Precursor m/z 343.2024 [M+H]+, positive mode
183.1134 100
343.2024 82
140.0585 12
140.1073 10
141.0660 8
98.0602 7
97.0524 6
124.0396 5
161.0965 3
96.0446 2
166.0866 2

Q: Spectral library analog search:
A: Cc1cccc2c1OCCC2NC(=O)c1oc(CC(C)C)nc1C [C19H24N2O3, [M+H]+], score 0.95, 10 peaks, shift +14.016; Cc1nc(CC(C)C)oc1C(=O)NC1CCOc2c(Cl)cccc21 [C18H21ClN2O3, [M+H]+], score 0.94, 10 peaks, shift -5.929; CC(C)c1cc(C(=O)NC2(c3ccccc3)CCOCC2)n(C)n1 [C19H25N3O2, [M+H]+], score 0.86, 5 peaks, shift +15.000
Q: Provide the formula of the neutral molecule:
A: C20H26N2O3
Q: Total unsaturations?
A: 9
Q: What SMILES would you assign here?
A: Cc1nc(CC(C)C)oc1C(=O)NC1CC(C)(C)Oc2ccccc21
Q: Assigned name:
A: N-(2,2-dimethyl-3,4-dihydro-2H-1-benzopyran-4-yl)-4-methyl-2-(2-methylpropyl)-1,3-oxazole-5-carboxamide
Q: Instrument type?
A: Bruker timsTOF Pro 2
Q: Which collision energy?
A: stepped 20/40/60 eV
Q: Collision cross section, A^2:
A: 194.5
